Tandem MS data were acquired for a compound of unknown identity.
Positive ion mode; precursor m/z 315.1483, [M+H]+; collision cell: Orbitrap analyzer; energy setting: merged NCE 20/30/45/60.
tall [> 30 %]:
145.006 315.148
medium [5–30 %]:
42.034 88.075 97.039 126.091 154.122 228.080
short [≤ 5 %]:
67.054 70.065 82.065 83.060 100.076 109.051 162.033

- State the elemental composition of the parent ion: C13H23N4O3S+
- Peak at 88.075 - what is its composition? C4H10NO+
- Give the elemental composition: C13H22N4O3S
- What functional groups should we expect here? tertiary amine, sulfonamide, morpholine, pyrazole
- Putative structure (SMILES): Cn1cc(S(=O)(=O)NCC2(N3CCOCC3)CCC2)cn1
